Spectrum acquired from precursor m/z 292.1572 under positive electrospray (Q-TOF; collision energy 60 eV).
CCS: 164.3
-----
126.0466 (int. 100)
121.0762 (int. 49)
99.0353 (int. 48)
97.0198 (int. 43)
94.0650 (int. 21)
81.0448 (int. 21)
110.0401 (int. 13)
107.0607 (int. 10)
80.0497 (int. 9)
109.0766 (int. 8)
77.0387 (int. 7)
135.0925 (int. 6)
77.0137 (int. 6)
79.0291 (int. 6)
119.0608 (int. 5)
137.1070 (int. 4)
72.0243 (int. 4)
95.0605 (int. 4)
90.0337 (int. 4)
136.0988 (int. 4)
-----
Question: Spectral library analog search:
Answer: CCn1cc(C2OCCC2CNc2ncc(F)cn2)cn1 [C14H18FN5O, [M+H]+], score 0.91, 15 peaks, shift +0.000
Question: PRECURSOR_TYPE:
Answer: [M+H]+
Question: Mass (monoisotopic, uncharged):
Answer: 291.1495
Question: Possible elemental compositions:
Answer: C14H18FN5O (+1.3 ppm), C12H23FN3O2P (-4.4 ppm), C17H17N5 (+5.2 ppm); 16 CHNOPSFCl formulas within 10 ppm
Question: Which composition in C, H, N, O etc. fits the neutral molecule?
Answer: C14H18FN5O
Question: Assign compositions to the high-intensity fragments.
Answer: 126.0466 C5H5FN3+; 121.0762 C7H9N2+; 107.0607 C6H7N2+; 99.0353 C4H4FN2+; 97.0198 C4H2FN2+; 94.0650 C6H8N+; 81.0448 C4H5N2+; 80.0497 C5H6N+
Question: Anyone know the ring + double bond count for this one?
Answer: 8
Question: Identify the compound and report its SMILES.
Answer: CCn1nccc1C1OCCC1CNc1ncc(F)cn1
